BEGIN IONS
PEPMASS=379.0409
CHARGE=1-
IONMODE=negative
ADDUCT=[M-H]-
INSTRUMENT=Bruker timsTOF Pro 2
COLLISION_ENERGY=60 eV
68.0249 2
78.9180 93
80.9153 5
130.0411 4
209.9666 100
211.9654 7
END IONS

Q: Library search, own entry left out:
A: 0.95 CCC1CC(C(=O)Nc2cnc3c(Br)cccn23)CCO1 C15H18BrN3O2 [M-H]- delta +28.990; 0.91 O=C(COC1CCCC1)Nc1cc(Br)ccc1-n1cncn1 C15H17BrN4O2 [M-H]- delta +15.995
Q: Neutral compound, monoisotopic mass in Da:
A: 380.0484
Q: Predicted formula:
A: C15H17BrN4O3
Q: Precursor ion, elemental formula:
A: C15H16BrN4O3-
Q: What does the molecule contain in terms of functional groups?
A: amide, methoxy, benzene ring, aryl bromide
Q: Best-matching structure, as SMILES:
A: c1(Br)ccc(-n2cncn2)c(NC(=O)C(OC)C2CCOC2)c1
